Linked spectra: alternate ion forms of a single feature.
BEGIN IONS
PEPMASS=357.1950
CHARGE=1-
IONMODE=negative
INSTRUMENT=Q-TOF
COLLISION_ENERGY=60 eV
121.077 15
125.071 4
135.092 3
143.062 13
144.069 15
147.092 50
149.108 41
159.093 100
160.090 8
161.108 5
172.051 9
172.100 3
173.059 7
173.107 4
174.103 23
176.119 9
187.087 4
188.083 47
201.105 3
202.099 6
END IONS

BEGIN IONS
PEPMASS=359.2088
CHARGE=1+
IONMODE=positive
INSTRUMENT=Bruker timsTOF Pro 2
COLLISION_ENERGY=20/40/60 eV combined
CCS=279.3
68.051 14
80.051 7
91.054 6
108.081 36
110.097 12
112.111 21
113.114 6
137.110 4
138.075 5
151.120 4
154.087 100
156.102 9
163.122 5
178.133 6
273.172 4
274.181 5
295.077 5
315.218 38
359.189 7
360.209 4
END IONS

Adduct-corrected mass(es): 358.2023 from 357.1950 as [M-H]-; 358.2015 from 359.2088 as [M+H]+.
Predicted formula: C19H26N4O3. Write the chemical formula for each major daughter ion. from the [M-H]- precursor, 188.083 C10H10N3O-; 174.103 C10H12N3-; 159.093 C10H11N2-; 149.108 C9H13N2-; 147.092 C9H11N2-. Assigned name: 1-cyclopropyl-5-[2-(propan-2-yl)-5H,6H,7H,8H-pyrido[4,3-d]pyrimidine-6-carbonyl]pyrrolidine-2-carboxylic acid. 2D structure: CC(C)c1ncc2c(n1)CCN(C(=O)C1CCC(C(=O)O)N1C1CC1)C2.
